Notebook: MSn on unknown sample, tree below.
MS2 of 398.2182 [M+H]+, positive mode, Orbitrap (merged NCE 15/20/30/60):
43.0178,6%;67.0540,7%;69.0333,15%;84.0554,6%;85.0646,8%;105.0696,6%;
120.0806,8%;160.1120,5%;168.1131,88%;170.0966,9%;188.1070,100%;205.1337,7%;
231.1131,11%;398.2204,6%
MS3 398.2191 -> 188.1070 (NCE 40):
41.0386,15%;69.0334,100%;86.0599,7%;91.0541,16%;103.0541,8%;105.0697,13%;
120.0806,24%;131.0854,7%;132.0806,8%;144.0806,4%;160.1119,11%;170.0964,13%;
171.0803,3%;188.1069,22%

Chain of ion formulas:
C21H28N5O3+ -(C9H14N4O2)-> C12H14NO+
FORMULA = C21H27N5O3
SMILES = O=C(Nc1cnn(CC2CCCO2)c1)NC(CN1CCCC1=O)c1ccccc1
